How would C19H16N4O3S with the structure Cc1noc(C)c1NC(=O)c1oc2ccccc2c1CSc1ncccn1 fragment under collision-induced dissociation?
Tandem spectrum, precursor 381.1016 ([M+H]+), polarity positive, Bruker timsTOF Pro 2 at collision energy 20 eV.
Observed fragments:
131.050 4 C9H7O+
186.055 100
226.087 8
227.084 5
228.066 27
241.044 7 C13H9N2OS+
243.059 4 C13H11N2OS+
269.038 43 C14H9N2O2S+
269.092 87 C15H13N2O3+
381.102 77 C19H17N4O3S+
Ion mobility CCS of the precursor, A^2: 191.5
